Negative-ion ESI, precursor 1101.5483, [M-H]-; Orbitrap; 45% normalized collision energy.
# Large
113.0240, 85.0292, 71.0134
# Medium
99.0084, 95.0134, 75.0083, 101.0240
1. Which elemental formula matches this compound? C54H86O23
2. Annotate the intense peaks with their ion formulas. 113.0240 C5H5O3-, 99.0084 C4H3O3-, 95.0134 C5H3O2-, 85.0292 C4H5O2-, 71.0134 C3H3O2-
3. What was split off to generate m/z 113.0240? C49H80O20
4. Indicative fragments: 113.0240 = hexuronic-acid or hexose ring fragment
5. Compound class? Terpene glycosides
6. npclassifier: Terpenoids > Triterpenoids > Oleanane triterpenoids
7. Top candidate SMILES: CC1OC(OC2C(C(=O)O)OC(OC3CCC4(C)C(CCC5(C)C4CC=C4C6CC(C)(C)CCC6(C(=O)OC6OC(CO)C(O)C(O)C6O)CCC45C)C3(C)C)C(OC3OC(CO)C(O)C(O)C3O)C2O)C(O)C(O)C1O
8. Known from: Schefflera arboricola
